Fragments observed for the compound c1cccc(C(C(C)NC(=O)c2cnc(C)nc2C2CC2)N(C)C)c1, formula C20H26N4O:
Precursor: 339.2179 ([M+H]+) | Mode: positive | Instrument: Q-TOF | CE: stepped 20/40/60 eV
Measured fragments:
- tall, >30%: 161.071 [C9H9N2O+],294.161 [C18H20N3O+]
- medium, 5-30%: 65.039 [C5H5+],92.050,93.034,106.065,120.045,133.076 [C8H9N2+],339.218 [C20H27N4O+]
- short, <5%: 132.069 [C8H8N2+],134.060
Ion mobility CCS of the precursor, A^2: 185.5
